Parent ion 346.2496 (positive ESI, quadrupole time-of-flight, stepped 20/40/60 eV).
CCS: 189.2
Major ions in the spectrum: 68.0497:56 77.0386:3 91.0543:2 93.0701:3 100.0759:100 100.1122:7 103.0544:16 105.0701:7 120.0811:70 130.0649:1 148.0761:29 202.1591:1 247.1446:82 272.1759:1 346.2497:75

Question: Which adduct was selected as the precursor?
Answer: [M+H]+
Question: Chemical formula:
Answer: C20H31N3O2
Question: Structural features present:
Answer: amide, methoxy, secondary amine, tertiary amine, benzene ring, piperidine, pyrrolidine
Question: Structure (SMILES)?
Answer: COC1CNC(C(=O)NCC(c2ccccc2)N2CCC(C)CC2)C1
